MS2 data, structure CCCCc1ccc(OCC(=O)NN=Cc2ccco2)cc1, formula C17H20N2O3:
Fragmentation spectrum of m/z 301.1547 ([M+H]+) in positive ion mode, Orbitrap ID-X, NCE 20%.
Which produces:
productMz = [151.050,123.055,301.154,163.112,111.055,283.144,229.122,152.058,188.107,206.117,96.044,121.028,121.065,94.029,81.033,105.044];
height = [100,76,56,42,40,30,16,8,7,6,5,4,4,4,3,3];
annotation = ["C7H7N2O2+","C6H7N2O+","C17H21N2O3+","C11H15O+","C5H7N2O+","C17H19N2O2+","","C7H8N2O2+","C12H14NO+","C12H16NO2+","C5H6NO+","","C8H9O+","C5H4NO+","","C6H5N2+"]
